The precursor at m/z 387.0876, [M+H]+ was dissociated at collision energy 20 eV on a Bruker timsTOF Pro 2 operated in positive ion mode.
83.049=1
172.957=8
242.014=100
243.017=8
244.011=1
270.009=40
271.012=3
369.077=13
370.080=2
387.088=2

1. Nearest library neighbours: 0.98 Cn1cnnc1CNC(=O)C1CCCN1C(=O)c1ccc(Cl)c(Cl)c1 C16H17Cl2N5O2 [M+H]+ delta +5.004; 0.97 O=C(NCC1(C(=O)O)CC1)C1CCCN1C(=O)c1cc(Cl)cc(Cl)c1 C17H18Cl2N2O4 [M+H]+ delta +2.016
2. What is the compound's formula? C17H20Cl2N2O4
3. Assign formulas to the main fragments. 369.077 C17H19Cl2N2O3+, 270.009 C12H10Cl2NO2+, 242.014 C11H10Cl2NO+
4. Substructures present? carboxylic acid, amide, benzene ring, pyrrolidine, aryl chloride
5. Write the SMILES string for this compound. N1(C(=O)c2cc(Cl)cc(Cl)c2)CCCC1C(=O)NCC(CC)C(=O)O
